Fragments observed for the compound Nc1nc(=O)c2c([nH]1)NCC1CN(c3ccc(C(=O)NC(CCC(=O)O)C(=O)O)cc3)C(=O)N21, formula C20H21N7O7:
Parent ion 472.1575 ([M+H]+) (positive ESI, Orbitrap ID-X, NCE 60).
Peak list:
93.0447, 0.11
111.0665, 0.16
132.0444, 0.27
139.0614, 0.80
152.0566, 0.21
158.0600, 0.26
159.0553, 0.20
163.0615, 0.13
165.0646, 0.25
166.0725, 0.24
178.0725, 0.40
187.0503, 0.16
228.0770, 0.11
255.0877, 0.11
257.1035, 0.14
282.0989, 0.47
296.1021, 0.12
297.1097, 1.00
325.1044, 0.68
343.1147, 0.11
